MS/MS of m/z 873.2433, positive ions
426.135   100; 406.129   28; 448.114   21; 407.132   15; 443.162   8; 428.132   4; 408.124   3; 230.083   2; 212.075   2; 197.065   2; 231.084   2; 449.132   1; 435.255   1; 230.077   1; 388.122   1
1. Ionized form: [2M+Na]+
2. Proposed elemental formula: C21H22F3NO3S
3. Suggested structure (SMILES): c1(S(=O)(=O)CC)ccc(C(C)NC(=O)C2(c3ccc(C(F)(F)F)cc3)CC2)cc1
4. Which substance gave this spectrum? N-{1-[4-(ethanesulfonyl)phenyl]ethyl}-1-[4-(trifluoromethyl)phenyl]cyclopropane-1-carboxamide
5. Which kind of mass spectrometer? Bruker timsTOF Pro 2
6. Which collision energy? stepped 20/40/60 eV
7. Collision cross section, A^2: 278.7
